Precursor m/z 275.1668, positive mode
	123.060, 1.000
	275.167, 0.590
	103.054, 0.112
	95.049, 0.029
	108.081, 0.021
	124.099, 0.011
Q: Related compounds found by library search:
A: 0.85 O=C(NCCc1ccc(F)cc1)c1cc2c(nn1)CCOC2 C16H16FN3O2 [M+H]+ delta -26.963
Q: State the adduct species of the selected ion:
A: [M+H]+
Q: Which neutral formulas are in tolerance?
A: C15H19FN4 (+0.5 ppm), C14H26O3S (-2.7 ppm), C12H20F2N4O (-3.6 ppm)
Q: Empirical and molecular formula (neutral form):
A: C15H19FN4
Q: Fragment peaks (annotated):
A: 123.060 C8H8F+; 103.054 C8H7+
Q: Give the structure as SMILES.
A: c1cc(F)cc(C)c1Cn1cc(C2CCCNC2)nn1
Q: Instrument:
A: Orbitrap ID-X
Q: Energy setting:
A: merged NCE 20/45/60
